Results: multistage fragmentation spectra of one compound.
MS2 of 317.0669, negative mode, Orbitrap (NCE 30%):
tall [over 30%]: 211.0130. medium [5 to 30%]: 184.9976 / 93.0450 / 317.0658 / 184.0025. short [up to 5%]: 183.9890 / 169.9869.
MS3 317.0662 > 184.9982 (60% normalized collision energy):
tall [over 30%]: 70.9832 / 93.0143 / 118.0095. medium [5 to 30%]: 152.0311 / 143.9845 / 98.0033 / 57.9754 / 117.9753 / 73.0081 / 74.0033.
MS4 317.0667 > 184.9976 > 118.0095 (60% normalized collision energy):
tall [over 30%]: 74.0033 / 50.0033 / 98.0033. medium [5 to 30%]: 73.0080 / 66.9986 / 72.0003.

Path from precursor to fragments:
C15H11F2N4S- -(C8H8N2)-> C7H3F2N2S-
Adduct: [M-H]-
Formula: C15H12F2N4S
Smiles: Fc1cc(F)c2nc(NC3CN(c4ccccn4)C3)sc2c1
